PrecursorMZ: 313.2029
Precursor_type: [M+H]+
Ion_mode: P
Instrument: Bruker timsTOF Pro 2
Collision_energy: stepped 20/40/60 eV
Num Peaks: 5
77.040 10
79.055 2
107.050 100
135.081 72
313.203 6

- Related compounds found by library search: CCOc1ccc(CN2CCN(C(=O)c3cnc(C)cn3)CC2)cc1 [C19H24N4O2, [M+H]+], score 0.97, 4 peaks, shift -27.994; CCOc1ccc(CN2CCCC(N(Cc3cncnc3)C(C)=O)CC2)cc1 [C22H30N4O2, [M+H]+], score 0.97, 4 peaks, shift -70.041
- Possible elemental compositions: C18H24N4O (+2.0 ppm), C18H32S2 (+3.5 ppm), C13H24F4N4 (+6.1 ppm), C17H28O5 (+6.2 ppm); 20 CHNOPSFCl formulas within 10 ppm
- What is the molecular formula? C18H24N4O
- SMILES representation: CCOc1ccc(CN2CCN(c3ccc(C)nn3)CC2)cc1
